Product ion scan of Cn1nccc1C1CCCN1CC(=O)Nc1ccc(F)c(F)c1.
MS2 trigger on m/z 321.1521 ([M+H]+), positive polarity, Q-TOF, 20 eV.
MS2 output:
≤ 5 %: m/z 142.0472 [C7H6F2N+],95.0613,82.0662 [C5H8N+]
5–30 %: m/z 123.0922,199.0687 [C9H9F2N2O+],83.0613 [C4H7N2+]
> 30 %: m/z 239.0999 [C12H13F2N2O+],135.0922 [C8H11N2+],321.1529 [C16H19F2N4O+],164.1190
